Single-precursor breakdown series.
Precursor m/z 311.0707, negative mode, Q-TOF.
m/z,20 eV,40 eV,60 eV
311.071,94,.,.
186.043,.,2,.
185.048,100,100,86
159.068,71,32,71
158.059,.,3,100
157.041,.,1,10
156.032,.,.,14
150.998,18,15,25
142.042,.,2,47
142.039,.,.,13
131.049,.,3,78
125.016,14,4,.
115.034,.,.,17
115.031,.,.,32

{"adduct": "[M-H]-", "fragments": "159.068 C8H7N4-; 150.998 C8H4ClO-; 125.016 C7H6Cl-", "formula": "C16H13ClN4O", "smiles": "O=C(Cc1cccc(Cl)c1)Nc1cccc(-c2nnc[nH]2)c1"}
